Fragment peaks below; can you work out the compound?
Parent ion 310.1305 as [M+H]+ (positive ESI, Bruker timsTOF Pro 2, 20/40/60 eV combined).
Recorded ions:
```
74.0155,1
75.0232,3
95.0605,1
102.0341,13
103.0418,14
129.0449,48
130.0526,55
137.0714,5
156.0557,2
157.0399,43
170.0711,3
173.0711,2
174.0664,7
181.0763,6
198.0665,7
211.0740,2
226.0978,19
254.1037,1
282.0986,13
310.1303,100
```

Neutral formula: C16H15N5O2. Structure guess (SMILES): Cc1nc(C2(NC(=O)c3ccnc4ccncc34)CCC2)no1.
